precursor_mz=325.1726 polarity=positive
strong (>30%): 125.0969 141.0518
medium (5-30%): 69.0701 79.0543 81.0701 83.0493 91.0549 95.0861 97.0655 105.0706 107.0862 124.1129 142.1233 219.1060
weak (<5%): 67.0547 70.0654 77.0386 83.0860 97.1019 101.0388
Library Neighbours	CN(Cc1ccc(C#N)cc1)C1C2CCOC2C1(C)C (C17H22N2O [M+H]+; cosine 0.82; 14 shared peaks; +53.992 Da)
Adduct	[M+H]+
Candidate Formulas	C17H22F2N2O2 (+1.2 ppm), C15H27F2O3P (-3.9 ppm), C9H21FN8O4 (-5.1 ppm), C19H29ClS (-7.8 ppm), C12H20F4N6 (-10.0 ppm); 33 CHNOPSFCl formulas within 10 ppm
Formula	C17H22F2N2O2
Rdbe	7
Smiles	CC1(C)C(NC(=O)NCCc2cccc(F)c2F)C2CCOC21
Instrument	Bruker timsTOF Pro 2
Collision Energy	40 eV
Ccs	169.9
